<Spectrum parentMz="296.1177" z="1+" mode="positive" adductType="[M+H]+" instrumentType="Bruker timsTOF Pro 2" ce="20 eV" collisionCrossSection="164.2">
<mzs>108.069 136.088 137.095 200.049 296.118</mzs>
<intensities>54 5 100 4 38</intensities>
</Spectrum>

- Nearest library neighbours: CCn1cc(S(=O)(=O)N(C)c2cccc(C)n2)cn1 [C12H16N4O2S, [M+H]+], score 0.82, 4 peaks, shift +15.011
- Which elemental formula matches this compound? C12H17N5O2S
- Give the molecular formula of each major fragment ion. 200.049 C7H10N3O2S+, 136.088 C7H10N3+, 108.069 C6H8N2+
- Structure, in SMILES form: CCn1cc(S(=O)(=O)Nc2cccnc2N(C)C)cn1
- Annotated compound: N-[2-(dimethylamino)pyridin-3-yl]-1-ethyl-1H-pyrazole-4-sulfonamide
